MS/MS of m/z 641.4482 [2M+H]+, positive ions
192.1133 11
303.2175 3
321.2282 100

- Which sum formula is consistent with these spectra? C17H28N4O2
- Putative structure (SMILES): CC1CC(CNC(=O)c2c[nH]c(C3CCN(C)CC3)n2)C(C)O1
- Common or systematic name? N-[(2,5-dimethyloxolan-3-yl)methyl]-2-(1-methylpiperidin-4-yl)-1H-imidazole-4-carboxamide
- Instrument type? Bruker timsTOF Pro 2
- Energy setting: 40 eV
- Collision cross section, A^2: 268.9
